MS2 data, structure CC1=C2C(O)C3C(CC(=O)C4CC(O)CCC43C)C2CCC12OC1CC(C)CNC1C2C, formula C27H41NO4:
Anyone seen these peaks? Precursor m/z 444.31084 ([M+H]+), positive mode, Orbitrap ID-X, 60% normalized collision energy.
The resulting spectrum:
67.05385 | 78% / 81.06945 | 32% / 84.08036 | 57% / 85.06439 | 36% / 93.06948 | 16% / 96.08035 | 9% / 102.09094 | 12% / 109.10080 | 97% / 114.09093 | 100% / 126.12718 | 15% / 133.10068 | 12% / 145.10088 | 12% / 157.10075 | 17% / 159.11651 | 11% / 171.11657 | 11% / 197.13211 | 12%
